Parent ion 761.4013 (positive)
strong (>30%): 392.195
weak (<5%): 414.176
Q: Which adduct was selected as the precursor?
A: [2M+Na]+
Q: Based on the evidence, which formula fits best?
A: C21H27N3O3
Q: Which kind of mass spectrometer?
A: Bruker timsTOF Pro 2
Q: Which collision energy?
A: stepped 20/40/60 eV
Q: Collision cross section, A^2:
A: 269.0
